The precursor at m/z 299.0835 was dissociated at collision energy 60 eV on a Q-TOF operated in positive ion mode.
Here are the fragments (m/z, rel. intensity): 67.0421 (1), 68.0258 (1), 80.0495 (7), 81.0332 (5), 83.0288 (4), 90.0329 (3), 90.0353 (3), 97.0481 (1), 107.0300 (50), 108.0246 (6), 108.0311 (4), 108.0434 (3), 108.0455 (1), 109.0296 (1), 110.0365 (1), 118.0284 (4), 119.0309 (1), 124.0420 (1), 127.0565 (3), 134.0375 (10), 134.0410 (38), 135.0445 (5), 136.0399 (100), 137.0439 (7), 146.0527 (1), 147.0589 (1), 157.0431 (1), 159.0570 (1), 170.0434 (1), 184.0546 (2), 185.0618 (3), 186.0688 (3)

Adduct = [M+H]+
Neutral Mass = 298.0754
Precursor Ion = C16H12FN2O3+
Fragments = 134.0410 C8H5FN+, 127.0565 C7H8FO+, 118.0284 C7H4NO+, 107.0300 C7H4F+, 90.0329 C6H4N+, 81.0332 C5H5O+, 80.0495 C5H6N+
Formula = C16H11FN2O3
Rdbe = 12
Groups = lactam, nitrile, benzene ring, aryl fluoride
Smiles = C(#N)c1ccc(F)cc1COc1cccc2c1NC(=O)CO2
